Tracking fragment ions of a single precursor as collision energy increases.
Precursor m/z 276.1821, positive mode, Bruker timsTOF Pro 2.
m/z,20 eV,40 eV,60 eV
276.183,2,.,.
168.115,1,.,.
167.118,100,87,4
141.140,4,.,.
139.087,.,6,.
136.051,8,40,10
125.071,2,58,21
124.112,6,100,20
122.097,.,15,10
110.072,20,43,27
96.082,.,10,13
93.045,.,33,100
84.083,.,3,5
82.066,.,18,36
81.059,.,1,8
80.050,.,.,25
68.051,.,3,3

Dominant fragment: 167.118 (C9H15N2O+) at low energy, 93.045 (C5H5N2+) at high energy.
adduct	[M+H]+
fragments	167.118 C9H15N2O+; 136.051 C6H6N3O+; 125.071 C6H9N2O+; 124.112 C8H14N+; 122.097 C8H12N+; 110.072 C5H8N3+; 96.082 C6H10N+; 93.045 C5H5N2+
formula	C14H21N5O
smiles	C=CCN1CCC(NC(=O)Nc2ccnc(C)n2)CC1
